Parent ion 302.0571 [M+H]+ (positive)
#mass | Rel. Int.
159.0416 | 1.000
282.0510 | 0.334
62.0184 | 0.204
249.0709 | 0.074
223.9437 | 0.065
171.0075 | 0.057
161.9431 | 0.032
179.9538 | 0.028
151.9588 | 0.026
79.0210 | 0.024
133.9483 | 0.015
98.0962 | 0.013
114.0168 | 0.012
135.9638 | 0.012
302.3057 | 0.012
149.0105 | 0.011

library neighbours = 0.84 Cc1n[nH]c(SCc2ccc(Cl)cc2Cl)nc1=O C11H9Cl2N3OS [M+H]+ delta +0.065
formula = C12H10F3N3OS
groups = thioether, benzene ring, trifluoromethyl
smiles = Cc1n[nH]c(SCc2cccc(C(F)(F)F)c2)nc1=O
instrument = Orbitrap ID-X
collision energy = 30% (normalized)
